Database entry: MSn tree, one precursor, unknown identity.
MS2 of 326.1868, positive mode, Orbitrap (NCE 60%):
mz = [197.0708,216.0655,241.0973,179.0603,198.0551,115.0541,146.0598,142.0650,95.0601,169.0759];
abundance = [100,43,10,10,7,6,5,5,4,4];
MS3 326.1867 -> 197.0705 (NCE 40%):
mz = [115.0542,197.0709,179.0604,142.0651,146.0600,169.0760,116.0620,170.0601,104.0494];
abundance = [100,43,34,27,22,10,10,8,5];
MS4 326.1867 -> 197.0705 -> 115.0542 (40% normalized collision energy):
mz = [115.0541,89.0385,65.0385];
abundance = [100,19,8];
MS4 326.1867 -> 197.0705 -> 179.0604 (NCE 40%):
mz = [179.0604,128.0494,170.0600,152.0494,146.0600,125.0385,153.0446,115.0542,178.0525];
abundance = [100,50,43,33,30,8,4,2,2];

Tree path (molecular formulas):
C19H24N3O2+ -(C7H15NO)-> C12H9N2O+ -(H2O)-> C12H7N2+
Question: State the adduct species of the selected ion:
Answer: [M+H]+
Question: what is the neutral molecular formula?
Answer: C19H23N3O2
Question: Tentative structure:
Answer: CCN(CCNC(=O)c1ccc(-c2ccccc2)[nH]c1=O)C1CC1
